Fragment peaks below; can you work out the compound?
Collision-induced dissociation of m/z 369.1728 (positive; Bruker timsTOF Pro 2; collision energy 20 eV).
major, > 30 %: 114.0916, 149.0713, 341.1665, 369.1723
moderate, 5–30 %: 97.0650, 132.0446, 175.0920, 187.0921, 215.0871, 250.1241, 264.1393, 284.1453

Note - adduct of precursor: [M+H]+. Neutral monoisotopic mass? 368.1649. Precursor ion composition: C20H22FN4O2+. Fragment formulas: 250.1241 C14H17FNO2+; 215.0871 C14H12FO+; 175.0920 C12H12F+; 114.0916 C6H12NO+; 97.0650 C6H9O+. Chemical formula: C20H21FN4O2. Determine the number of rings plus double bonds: 12. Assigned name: 2-(1H-1,2,3-benzotriazol-1-yl)-N-{[4-(3-fluorophenyl)oxan-4-yl]methyl}acetamide. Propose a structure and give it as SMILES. O=C(Cn1nnc2ccccc21)NCC1(c2cccc(F)c2)CCOCC1.
